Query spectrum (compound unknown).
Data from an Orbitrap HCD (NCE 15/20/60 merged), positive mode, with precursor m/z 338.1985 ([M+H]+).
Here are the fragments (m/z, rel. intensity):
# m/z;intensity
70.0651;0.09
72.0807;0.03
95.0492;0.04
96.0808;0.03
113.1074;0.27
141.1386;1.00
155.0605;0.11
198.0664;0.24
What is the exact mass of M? 337.1903
Q: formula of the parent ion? C19H24N5O+
Annotate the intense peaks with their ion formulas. 198.0664 C11H8N3O+, 155.0605 C10H7N2+, 141.1386 C8H17N2+, 113.1074 C6H13N2+, 70.0651 C4H8N+
Give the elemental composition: C19H23N5O
Q: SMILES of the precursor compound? O=C(Nc1ccc(-c2ccccc2)nn1)N1CCC(N2CCCC2)C1
